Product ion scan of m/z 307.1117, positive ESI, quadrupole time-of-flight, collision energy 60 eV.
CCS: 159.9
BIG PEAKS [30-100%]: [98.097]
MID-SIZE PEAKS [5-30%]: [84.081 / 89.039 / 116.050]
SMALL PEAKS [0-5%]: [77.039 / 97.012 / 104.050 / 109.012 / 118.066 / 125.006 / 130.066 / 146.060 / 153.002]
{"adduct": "[M+H]+", "formula": "C15H18N2O3S", "smiles": "CC1CCN(S(=O)(=O)c2ccccc2-c2ccno2)CC1"}
